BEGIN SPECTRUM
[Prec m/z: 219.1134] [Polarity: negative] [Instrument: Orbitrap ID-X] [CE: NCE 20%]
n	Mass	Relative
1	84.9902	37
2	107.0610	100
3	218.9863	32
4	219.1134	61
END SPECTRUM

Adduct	[M-H]-
Candidate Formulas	C7H17ClN6 (+1.6 ppm), C12H16N2O2 (-2.3 ppm)
Formula	C12H16N2O2
Precursor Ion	C12H15N2O2-
Fragments	107.0610 C6H7N2-
Smiles	CN(c1cc(C(=O)O)ccn1)C1CCCC1
Name	2-[cyclopentyl(methyl)amino]pyridine-4-carboxylic acid
